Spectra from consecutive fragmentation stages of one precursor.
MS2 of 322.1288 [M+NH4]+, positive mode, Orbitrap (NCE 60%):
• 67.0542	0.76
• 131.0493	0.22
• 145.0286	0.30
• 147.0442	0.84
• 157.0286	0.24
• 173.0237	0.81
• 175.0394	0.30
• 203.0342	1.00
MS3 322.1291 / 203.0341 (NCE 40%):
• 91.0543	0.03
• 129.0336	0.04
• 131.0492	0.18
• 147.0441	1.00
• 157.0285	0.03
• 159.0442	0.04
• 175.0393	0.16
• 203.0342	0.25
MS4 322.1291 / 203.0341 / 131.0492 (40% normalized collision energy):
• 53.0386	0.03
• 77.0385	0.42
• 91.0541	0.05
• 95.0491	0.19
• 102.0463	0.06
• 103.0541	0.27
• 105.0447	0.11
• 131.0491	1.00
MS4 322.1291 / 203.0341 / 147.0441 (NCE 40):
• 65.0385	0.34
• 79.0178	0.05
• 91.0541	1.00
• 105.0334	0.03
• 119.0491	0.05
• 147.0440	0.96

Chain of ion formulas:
C16H20NO6+, minus C5H13NO2 gives C11H7O4+, minus C2O2 gives C9H7O2+
FORMULA	C16H16O6
NP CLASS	Shikimates and Phenylpropanoids / Coumarins
SMILES	CC(C)(O)C(O)COc1c2occc2cc2ccc(=O)oc12
NAME	Heraclenol
